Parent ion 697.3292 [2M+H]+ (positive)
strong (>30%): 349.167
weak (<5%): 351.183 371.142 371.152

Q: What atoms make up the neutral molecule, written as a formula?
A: C20H20N4O2
Q: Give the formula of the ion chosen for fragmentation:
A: C40H41N8O4+
Q: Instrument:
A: Bruker timsTOF Pro 2
Q: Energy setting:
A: 20 eV
Q: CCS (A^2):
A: 257.8
